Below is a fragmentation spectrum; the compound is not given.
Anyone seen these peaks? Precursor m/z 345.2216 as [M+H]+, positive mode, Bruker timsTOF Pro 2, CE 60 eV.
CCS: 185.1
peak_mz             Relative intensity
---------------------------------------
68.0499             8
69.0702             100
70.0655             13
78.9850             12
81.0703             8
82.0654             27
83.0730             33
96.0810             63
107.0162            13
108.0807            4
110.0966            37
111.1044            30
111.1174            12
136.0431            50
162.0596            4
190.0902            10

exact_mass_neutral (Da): 344.2134. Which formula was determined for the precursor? C17H33N2O3S+. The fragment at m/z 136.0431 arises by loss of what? C13H23NO. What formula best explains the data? C17H32N2O3S. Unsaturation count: 3. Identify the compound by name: 3-cyclopentyl-N-[1-(2-methanesulfonylethyl)piperidin-4-yl]-2-methylpropanamide. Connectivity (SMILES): CC(CC1CCCC1)C(=O)NC1CCN(CCS(C)(=O)=O)CC1.
